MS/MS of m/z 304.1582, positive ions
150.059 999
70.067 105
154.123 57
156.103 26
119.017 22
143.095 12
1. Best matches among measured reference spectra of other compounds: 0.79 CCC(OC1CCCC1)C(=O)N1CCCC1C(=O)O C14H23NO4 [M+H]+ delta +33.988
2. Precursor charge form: [M+H]+
3. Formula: C14H25NO4S
4. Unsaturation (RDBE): 3
5. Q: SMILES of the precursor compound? CCC(OC1CCCC1)C(=O)N(C)C1CCS(=O)(=O)C1
6. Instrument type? Bruker timsTOF Pro 2
7. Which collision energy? 40 eV
8. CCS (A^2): 173.6
